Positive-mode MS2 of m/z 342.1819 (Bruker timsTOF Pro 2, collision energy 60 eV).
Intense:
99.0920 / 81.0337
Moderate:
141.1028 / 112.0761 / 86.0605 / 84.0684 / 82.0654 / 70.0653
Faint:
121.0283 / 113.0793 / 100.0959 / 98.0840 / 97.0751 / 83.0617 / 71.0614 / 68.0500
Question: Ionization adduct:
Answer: [M+H]+
Question: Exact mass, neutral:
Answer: 341.1739
Question: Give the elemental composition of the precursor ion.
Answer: C19H24N3O3+
Question: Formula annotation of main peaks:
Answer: 112.0761 C6H10NO+, 99.0920 C5H11N2+, 81.0337 C5H5O+
Question: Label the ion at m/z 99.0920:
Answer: C5H11N2+
Question: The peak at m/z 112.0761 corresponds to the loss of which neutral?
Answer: C13H14N2O2
Question: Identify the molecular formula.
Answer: C19H23N3O3
Question: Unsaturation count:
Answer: 10
Question: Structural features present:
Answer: amide; tertiary amine; benzene ring; piperazine; furan
Question: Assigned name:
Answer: 2-(4-acetylpiperazin-1-yl)-N-[(furan-2-yl)methyl]-N-phenylacetamide
Question: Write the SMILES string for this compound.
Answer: CC(=O)N1CCN(CC(=O)N(Cc2ccco2)c2ccccc2)CC1
